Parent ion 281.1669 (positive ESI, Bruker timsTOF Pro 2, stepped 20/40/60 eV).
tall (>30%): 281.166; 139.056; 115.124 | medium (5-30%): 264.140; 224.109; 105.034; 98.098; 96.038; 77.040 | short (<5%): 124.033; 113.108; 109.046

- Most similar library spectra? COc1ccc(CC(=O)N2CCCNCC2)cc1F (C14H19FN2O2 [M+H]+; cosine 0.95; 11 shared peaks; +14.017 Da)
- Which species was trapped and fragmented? [M+H]+
- What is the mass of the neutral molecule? 280.1587
- Provide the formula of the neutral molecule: C15H21FN2O2
- Precursor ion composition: C15H22FN2O2+
- Formula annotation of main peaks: 224.109 C12H15FNO2+; 139.056 C8H8FO+; 115.124 C6H15N2+
- SMILES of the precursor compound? COc1ccc(CC(=O)N2CC(C)NC(C)C2)cc1F
- Name: 1-(3,5-dimethylpiperazin-1-yl)-2-(3-fluoro-4-methoxyphenyl)ethan-1-one
